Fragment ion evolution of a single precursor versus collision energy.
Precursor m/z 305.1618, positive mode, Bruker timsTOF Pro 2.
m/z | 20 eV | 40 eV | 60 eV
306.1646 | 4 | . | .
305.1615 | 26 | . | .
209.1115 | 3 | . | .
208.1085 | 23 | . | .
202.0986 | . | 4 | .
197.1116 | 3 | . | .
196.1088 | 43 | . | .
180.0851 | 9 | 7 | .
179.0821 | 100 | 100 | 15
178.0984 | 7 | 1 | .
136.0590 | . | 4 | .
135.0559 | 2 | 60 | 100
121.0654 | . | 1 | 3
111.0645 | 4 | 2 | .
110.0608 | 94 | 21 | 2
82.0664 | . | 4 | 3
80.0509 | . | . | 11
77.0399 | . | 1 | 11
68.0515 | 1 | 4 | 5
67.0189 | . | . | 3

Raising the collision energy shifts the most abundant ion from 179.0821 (C9H11N2O2+) to 135.0559 (C7H7N2O+).
1. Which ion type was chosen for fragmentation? [M+H]+
2. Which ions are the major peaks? 208.1085 C10H14N3O2+; 196.1088 C9H14N3O2+; 179.0821 C9H11N2O2+; 135.0559 C7H7N2O+; 110.0608 C6H8NO+; 80.0509 C5H6N+
3. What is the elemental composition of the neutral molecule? C15H20N4O3
4. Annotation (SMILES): Cc1noc(C)c1CNC(=O)c1n[nH]c2c1CC(C)OC2C
